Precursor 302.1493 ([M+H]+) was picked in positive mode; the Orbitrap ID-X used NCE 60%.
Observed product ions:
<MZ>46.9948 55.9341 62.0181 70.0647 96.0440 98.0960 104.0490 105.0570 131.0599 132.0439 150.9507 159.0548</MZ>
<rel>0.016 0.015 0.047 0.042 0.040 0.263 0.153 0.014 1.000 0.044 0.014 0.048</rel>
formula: C16H19N3O3
smiles: CC1(C(=O)O)CCCN(C(=O)Cc2cnn3ccccc23)C1
